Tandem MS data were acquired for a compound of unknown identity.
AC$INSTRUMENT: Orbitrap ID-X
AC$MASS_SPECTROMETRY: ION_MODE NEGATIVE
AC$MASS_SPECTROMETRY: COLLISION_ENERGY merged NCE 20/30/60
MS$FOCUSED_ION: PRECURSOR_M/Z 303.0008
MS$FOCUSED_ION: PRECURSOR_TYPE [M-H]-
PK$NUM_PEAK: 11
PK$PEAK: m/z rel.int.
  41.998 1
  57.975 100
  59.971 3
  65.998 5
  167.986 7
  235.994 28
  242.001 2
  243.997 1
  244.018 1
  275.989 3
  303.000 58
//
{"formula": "C12H8N4O2S2", "smiles": "N#CC1C(=O)Nc2[nH]c(=S)[nH]c(=O)c2C1c1cccs1"}
